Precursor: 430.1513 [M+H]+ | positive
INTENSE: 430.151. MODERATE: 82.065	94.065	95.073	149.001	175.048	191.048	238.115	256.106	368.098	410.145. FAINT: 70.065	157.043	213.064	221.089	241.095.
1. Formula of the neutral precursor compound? C18H22F3N5O2S
2. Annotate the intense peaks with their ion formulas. 256.106 C12H13F3N3+; 94.065 C6H8N+; 82.065 C5H8N+
3. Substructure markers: 70.065 = pyrrolinium (proline/pyrrolidine immonium)
4. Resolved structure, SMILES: CC(C)n1cnc(S(=O)(=O)N2CCC3CN(c4ccc(C(F)(F)F)cn4)CC32)c1
5. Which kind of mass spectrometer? Orbitrap ID-X, MSn scans merged into one pseudo-MS2
6. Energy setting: NCE 20/40/45/60 merged
